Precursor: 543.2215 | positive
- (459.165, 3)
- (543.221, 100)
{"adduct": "[M+H]+", "formula": "C28H29F3N4O4", "fragments": "459.165 C23H22F3N4O3+", "rdbe": "15", "smiles": "Cc1ncc(NC(=O)c2cccc(C(F)(F)F)c2)cc1-c1cnc(OC2CCOCC2)c(N2CCOCC2)c1", "instrument": "Orbitrap ID-X", "collision_energy": "NCE 20"}
